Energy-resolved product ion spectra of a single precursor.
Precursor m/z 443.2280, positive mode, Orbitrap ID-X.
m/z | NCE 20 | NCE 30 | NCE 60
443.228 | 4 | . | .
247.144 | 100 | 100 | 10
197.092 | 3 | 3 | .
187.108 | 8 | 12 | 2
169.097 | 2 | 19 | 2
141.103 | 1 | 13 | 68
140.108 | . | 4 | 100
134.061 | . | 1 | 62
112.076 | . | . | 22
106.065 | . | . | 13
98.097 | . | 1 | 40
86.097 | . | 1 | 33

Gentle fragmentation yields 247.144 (C14H19N2O2+) as the main ion, while stronger fragmentation makes 140.108 (C8H14NO+) the main ion.
Q: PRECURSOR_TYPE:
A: [M+H]+
Q: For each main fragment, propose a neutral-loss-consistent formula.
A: 247.144 C14H19N2O2+; 169.097 C8H13N2O2+; 141.103 C7H13N2O+; 140.108 C8H14NO+; 134.061 C8H8NO+; 112.076 C6H10NO+; 106.065 C7H8N+; 98.097 C6H12N+
Q: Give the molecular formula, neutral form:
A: C23H30N4O5
Q: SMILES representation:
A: CCC1(CC)NC(=O)N(CC(=O)N2CC(C(=O)N3CCCCC3)Oc3ccccc32)C1=O
